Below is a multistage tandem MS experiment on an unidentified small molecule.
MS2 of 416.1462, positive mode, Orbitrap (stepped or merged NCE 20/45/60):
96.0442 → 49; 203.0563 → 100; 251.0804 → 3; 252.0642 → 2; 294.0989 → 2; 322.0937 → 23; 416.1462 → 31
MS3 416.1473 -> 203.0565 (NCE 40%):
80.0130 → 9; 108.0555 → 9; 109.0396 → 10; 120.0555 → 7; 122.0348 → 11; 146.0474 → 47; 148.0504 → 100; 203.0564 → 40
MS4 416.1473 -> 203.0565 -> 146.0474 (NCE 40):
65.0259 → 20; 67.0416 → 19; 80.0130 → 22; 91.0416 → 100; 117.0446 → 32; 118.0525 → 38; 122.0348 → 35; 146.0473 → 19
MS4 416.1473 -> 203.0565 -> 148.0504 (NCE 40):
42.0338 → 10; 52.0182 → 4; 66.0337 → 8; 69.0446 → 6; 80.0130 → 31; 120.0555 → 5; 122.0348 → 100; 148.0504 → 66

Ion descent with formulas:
C21H18N7O3+ -(C12H11N3O)-> C9H7N4O2+ -(CHN2O)-> C8H6N2O+
C21H18N7O3+ -(C12H11N3O)-> C9H7N4O2+ -(C2HNO)-> C7H6N3O+
1. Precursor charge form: [M+H]+
2. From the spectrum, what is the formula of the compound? C21H17N7O3
3. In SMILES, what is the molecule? Cc1c(C(=O)Nc2cccc(C(=O)Nc3ccncc3)c2)cnn1-c1ccc(=O)[nH]n1
